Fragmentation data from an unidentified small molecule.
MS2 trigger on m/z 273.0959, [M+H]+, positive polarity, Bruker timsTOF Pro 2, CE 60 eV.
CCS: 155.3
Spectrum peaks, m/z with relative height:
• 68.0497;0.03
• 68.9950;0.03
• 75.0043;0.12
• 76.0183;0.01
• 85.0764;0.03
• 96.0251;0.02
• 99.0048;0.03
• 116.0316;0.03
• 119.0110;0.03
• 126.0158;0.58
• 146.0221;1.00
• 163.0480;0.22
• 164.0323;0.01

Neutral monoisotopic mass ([M+H]+): 273.0959 - 1.0073 = 272.0886 Da
With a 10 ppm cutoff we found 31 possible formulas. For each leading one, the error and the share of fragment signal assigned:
C11H11F3N4O +0.5 ppm, 100%
C9H8N10O +1.4 ppm, 91%
C9H16N6S2 +3.1 ppm, 89%
C8H12F4N4O2 -3.7 ppm, 99%
C11H11F3N4O (+0.5 ppm, RDBE 7) gives the best fit to the product ions.
Which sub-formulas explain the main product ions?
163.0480 C6H6F3N2+, loss of C5H6N2O
146.0221 C6H3F3N+, loss of C5H9N3O
85.0764 C4H9N2+, loss of C7H3F3N2O
Substructures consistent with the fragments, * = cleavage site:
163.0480 *Nc1cc(C(F)(F)F)ccn1
146.0221 *c1cc(C(F)(F)F)ccn1
85.0764 *NCCCC#N
Record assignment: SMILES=N#CCCCNC(=O)Nc1cc(C(F)(F)F)ccn1; formula=C11H11F3N4O
